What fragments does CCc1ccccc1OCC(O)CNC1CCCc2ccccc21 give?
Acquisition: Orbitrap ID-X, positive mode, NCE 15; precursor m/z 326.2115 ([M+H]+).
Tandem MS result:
│ Product m/z │ RelativeIntensity │ annotation │
│ 131.0854 │ 100 │ C10H11+ │
│ 196.1334 │ 71 │ C11H18NO2+ │
│ 326.2129 │ 3 │ C21H28NO2+ │
│ 161.0962 │ 2 │ C11H13O+ │
